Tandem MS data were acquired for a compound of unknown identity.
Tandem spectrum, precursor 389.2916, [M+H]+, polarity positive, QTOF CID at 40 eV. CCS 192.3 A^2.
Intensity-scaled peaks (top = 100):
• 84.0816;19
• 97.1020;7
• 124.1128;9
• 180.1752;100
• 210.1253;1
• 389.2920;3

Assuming [M+H]+, subtracting the adduct gives 389.2916 - 1.0073 = 388.2843 Da for the neutral.
Of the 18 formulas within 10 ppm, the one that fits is C22H36N4O2 (+1.3 ppm, RDBE 7).
The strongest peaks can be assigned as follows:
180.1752 C12H22N+, loss of C10H15N3O2
124.1128 C8H14N+, loss of C14H23N3O2
97.1020 C7H13+, loss of C15H24N4O2
84.0816 C5H10N+, loss of C17H27N3O2; tetrahydropyridinium (piperidine type)
Fragment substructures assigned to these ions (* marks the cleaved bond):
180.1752 *C1CCN(C2CCCC(C)C2)CC1
97.1020 *C1CCCC(C)C1
84.0816 *C1CCN(*)CC1
Final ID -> C1CCC(C)CC1N1CCC(NCC2CCC(c3nc(C4CC4)no3)O2)CC1 | C22H36N4O2
